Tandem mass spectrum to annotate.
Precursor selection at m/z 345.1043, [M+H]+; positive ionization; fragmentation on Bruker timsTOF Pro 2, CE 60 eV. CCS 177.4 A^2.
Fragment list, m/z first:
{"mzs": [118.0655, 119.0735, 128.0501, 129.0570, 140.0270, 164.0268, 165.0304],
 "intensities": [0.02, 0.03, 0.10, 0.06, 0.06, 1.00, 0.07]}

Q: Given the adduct [M+H]+, what is the neutral mass? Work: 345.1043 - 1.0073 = 344.0970 Da.
Of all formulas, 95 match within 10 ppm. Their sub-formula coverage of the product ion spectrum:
C18H14F2N2O3 -0.7 ppm, 100%
C14H13FN8S +0.7 ppm, 100%
C15H21ClN2O3S +2.6 ppm, 100%
C13H12N8O4 -3.3 ppm, 100%
Coverage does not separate C15H21ClN2O3S from C13H12N8O4; the formula is C15H21ClN2O3S (+2.6 ppm, RDBE 6).
Main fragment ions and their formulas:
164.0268 C9H7ClN+, loss of C6H15NO3S
140.0270 C7H7ClN+, loss of C8H15NO3S
129.0570 C9H7N+, loss of C6H15ClNO3S
128.0501 C9H6N+, loss of C6H16ClNO3S
Bond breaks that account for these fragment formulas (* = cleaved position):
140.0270 *CNc1ccc(Cl)cc1*
This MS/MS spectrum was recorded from CCNc1ccc(Cl)cc1C(=O)NCC1CCS(=O)(=O)CC1, which has the formula C15H21ClN2O3S.
A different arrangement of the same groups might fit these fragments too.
